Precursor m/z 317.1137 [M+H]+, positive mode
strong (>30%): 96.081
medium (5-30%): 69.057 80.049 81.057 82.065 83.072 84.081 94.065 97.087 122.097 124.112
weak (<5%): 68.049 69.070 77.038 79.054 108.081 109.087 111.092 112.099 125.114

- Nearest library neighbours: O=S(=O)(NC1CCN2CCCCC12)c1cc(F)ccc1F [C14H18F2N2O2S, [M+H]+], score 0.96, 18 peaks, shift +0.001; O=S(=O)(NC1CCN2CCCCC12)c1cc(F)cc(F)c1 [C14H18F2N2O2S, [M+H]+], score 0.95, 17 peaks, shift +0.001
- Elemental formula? C14H18F2N2O2S
- Give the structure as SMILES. N(C1CCN2CCCCC12)S(=O)(=O)c1ccc(F)cc1F
- MS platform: Bruker timsTOF Pro 2
- Which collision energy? 60 eV
- Collision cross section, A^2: 165.1
